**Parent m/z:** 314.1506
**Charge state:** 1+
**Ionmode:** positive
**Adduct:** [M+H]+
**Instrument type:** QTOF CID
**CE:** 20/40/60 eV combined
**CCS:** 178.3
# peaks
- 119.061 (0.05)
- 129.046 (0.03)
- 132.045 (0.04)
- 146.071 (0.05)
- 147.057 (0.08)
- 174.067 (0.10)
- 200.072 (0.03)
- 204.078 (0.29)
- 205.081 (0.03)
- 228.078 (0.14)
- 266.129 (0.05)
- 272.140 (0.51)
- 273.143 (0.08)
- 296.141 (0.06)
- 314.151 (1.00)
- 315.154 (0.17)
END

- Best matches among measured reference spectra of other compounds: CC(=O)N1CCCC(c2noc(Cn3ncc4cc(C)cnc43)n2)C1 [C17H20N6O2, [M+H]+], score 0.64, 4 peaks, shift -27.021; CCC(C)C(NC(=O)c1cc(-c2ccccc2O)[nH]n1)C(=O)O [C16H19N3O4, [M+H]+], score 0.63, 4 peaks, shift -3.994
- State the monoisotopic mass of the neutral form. 313.1426
- Formula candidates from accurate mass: C17H19N3O3 (+2.2 ppm), C14H23ClF3NO (+4.1 ppm), C11H20N7O2P (+5.5 ppm), C10H24FN5OS2 (+8.6 ppm), C10H24N3O6P (+9.7 ppm); 35 CHNOPSFCl formulas within 10 ppm
- What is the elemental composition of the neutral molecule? C17H19N3O3
- The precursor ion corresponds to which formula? C17H20N3O3+
- Determine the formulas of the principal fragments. 296.141 C17H18N3O2+, 272.140 C15H18N3O2+, 266.129 C16H16N3O+, 228.078 C12H10N3O2+, 204.078 C10H10N3O2+, 174.067 C9H8N3O+, 147.057 C8H7N2O+, 146.071 C8H8N3+
- Annotated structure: CC(=O)Nc1[nH]nc(C2CCCC2)c1-c1ccc2c(c1)OCO2
- What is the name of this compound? N-[4-(1,3-dioxaindan-5-yl)-3-cyclopentyl-1H-pyrazol-5-yl]acetamide
